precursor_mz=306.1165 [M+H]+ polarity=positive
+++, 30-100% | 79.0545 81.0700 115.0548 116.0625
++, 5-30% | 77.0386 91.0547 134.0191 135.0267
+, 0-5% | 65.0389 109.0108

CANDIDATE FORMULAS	C8H21ClFN5O2S (+1.2 ppm), C13H20FNO4S (-1.6 ppm), C16H19NO3S (+2.2 ppm); 37 CHNOPSFCl formulas within 10 ppm
FORMULA	C16H19NO3S
PRECURSOR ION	C16H20NO3S+
FRAGMENTS	135.0267 C8H7S+, 134.0191 C8H6S+, 116.0625 C9H8+, 115.0548 C9H7+, 91.0547 C7H7+, 81.0700 C6H9+, 79.0545 C6H7+, 77.0386 C6H5+
SMILES	C1=CCCC(C(=O)NC2CCS(=O)(=O)c3ccccc32)C1
INSTRUMENT	Bruker timsTOF Pro 2
COLLISION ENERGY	60 eV
CCS	168.3
